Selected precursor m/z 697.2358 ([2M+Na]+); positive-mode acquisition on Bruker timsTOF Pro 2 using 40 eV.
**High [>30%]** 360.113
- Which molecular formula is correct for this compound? C19H16FN3O2
- Which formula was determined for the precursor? C38H32F2N6NaO4+
